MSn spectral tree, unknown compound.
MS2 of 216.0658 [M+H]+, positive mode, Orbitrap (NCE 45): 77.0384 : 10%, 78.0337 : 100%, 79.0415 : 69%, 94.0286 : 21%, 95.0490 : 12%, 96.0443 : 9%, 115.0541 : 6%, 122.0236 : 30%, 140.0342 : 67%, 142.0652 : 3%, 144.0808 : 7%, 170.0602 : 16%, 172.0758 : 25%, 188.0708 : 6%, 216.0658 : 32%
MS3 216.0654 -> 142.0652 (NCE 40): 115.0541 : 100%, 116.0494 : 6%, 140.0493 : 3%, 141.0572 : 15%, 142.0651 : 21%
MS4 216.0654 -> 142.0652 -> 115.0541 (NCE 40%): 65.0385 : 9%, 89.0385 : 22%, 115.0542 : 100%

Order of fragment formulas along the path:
C12H10NO3+ -(C2H2O3)-> C10H8N+ -(CHN)-> C9H7+
{"formula": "C12H9NO3", "smiles": "O=C(O)c1ccncc1Oc1ccccc1"}
